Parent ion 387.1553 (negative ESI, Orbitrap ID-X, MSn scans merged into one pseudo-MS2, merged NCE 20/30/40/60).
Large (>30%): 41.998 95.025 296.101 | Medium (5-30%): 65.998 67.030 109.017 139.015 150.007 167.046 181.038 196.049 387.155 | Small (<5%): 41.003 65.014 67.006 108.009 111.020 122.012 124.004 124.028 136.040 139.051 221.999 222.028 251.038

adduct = [M-H]-
formula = C20H24N2O6
smiles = c1cccc(COc2c(C(=O)OCC)n(NC(=O)OC(C)(C)C)ccc2=O)c1
